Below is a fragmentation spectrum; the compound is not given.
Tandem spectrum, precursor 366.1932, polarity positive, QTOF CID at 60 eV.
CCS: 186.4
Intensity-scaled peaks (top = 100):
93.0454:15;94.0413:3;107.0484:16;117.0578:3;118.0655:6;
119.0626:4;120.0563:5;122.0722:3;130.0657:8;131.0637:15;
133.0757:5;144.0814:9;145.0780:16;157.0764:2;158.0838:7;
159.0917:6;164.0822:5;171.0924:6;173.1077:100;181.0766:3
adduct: [M+H]+
formula: C20H23N5O2
groups: amide; aniline nitrogen; benzene ring; morpholine; pyrimidine
smiles: O=C(c1ccnc(N2CCOCC2)n1)N1CCN(C2CC2)c2ccccc21
